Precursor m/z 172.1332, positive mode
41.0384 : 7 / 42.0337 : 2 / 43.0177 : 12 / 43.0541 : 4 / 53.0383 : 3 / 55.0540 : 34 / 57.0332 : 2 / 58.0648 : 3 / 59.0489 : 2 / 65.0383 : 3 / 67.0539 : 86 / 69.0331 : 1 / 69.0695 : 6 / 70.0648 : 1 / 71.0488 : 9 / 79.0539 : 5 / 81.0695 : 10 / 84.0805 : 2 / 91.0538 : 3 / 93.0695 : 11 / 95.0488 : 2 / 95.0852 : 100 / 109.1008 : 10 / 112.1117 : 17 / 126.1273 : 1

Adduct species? [M+H]+. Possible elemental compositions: C9H17NO2 (0.0 ppm). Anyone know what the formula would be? C9H17NO2. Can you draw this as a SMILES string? O=C(O)CC1(C)CCC(C)(C)N1. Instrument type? Orbitrap ID-X. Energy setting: NCE 60.
